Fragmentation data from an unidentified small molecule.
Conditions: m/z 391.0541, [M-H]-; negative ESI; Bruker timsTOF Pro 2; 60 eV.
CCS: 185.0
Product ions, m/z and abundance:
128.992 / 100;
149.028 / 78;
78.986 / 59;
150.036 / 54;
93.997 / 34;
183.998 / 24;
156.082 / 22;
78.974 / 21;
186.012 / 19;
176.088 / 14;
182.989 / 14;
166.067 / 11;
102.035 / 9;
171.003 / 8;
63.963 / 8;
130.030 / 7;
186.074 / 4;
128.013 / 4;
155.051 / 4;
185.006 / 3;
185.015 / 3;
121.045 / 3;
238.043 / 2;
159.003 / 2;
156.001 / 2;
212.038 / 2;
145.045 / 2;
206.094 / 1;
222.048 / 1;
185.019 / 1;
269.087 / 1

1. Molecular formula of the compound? C15H18ClFN2O5S
2. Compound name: 2-[1-(3-chloro-4-fluorophenyl)-N-(1-methanesulfonylpiperidin-4-yl)formamido]acetic acid
3. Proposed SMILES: CS(=O)(=O)N1CCC(N(CC(=O)O)C(=O)c2ccc(F)c(Cl)c2)CC1
